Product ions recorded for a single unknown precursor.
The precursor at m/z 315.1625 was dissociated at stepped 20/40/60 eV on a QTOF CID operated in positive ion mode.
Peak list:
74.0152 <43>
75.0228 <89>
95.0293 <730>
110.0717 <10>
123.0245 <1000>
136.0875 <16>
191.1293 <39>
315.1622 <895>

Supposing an [M+H]+ ion, M works out to 315.1625 - 1.0073 = 314.1552 Da.
Elemental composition C17H19FN4O (+3.0 ppm, RDBE 10), picked from 35 formulas within 10 ppm.
Diagnostic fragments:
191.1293 C10H15N4+, loss of C7H5FO
123.0245 C7H4FO+, loss of C10H16N4
95.0293 C6H4F+, loss of C11H16N4O
75.0228 C6H3+, loss of C11H17FN4O
Conclusion: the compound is O=C(c1cccc(F)c1)N1CCC(c2n[nH]c(C3CC3)n2)CC1, formula C17H19FN4O.
